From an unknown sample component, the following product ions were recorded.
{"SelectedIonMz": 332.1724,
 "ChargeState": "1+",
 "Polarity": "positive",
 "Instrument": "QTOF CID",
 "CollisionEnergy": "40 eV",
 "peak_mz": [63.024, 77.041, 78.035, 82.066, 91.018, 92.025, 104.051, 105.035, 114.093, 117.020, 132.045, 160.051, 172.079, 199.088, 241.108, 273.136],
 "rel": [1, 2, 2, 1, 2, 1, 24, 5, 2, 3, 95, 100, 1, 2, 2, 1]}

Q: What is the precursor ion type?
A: [M+H]+
Q: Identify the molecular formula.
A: C16H21N5O3
Q: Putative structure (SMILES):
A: c12cc(C(=O)N3CCCC3(COC)C(=O)NC)ccc1n(C)nn2
